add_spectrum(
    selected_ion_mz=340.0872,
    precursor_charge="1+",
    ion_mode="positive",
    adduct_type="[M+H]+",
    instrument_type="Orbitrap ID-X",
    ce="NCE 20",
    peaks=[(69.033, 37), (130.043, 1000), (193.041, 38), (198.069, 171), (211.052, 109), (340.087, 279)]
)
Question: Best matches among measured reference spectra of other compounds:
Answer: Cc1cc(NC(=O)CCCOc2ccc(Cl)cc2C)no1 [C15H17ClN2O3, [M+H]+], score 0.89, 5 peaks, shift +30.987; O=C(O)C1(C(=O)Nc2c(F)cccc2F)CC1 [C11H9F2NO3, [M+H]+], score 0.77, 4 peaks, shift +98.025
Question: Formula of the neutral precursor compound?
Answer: C15H18ClN3O2S
Question: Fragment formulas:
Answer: 211.052 C11H12ClO2+; 198.069 C8H12N3OS+; 193.041 C11H10ClO+; 130.043 C4H8N3S+; 69.033 C4H5O+
Question: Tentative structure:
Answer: c1cc(Cl)cc(C)c1OCCCC(=O)Nc1nnc(CC)s1
